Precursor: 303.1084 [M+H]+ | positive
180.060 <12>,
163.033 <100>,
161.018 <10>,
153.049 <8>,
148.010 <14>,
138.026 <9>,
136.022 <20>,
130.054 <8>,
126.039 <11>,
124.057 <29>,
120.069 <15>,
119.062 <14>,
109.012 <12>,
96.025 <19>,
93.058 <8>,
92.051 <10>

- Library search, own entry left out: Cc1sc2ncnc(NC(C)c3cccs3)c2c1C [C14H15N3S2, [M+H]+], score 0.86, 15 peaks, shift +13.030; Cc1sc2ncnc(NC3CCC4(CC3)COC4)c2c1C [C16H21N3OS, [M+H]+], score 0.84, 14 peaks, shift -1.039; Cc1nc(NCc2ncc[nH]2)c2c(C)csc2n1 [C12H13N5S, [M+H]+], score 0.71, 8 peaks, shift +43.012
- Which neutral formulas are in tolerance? C15H15FN4S (+3.2 ppm), C8H20Cl2N6O2 (-4.5 ppm), C13H25Cl2FS (-8.9 ppm); 47 CHNOPSFCl formulas within 10 ppm
- Neutral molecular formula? C15H15FN4S
- Parent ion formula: C15H16FN4S+
- Proposed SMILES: Cc1sc2ncnc(NC(C)c3cncc(F)c3)c2c1C
- MS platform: Bruker timsTOF Pro 2
- Which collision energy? 60 eV
- CCS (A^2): 171.9
